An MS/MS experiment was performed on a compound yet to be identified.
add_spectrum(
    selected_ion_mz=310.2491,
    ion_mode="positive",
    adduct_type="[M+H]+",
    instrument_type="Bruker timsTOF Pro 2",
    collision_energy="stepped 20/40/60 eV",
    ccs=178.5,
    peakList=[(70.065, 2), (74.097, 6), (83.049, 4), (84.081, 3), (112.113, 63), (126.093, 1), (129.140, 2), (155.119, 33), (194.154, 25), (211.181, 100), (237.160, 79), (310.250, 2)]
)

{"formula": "C17H31N3O2", "smiles": "CC(NC(=O)NC(C)(C)C)C1CCCN(C(=O)C2CCC2)C1", "name": "3-tert-butyl-1-[1-(1-cyclobutanecarbonylpiperidin-3-yl)ethyl]urea"}
